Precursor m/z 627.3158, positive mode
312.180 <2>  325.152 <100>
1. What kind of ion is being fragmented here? [2M+Na]+
2. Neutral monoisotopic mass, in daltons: 302.1630
3. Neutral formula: C17H22N2O3
4. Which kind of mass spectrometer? Bruker timsTOF Pro 2
5. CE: 20 eV
6. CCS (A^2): 248.5
